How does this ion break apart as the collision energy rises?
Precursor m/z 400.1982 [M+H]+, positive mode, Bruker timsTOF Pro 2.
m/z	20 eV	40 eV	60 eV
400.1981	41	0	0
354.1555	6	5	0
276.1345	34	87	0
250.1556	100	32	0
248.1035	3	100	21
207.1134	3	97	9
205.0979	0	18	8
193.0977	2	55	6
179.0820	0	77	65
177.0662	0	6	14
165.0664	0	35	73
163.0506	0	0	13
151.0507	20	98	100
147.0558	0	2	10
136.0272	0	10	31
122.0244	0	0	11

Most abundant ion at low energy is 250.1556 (C13H20N3O2+); at high energy it is 151.0507 (C7H7N2O2+).
Question: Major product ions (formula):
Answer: 276.1345 C14H18N3O3+; 250.1556 C13H20N3O2+; 248.1035 C12H14N3O3+; 207.1134 C11H15N2O2+; 205.0979 C11H13N2O2+; 193.0977 C10H13N2O2+; 179.0820 C9H11N2O2+; 177.0662 C9H9N2O2+
Question: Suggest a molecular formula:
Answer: C20H25N5O4
Question: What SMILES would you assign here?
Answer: CCOC(=O)c1ccc(N2CCCN(C(=O)Nc3cccnc3OC)CC2)nc1
Question: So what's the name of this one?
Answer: ethyl 6-{4-[(2-methoxypyridin-3-yl)carbamoyl]-1,4-diazepan-1-yl}pyridine-3-carboxylate
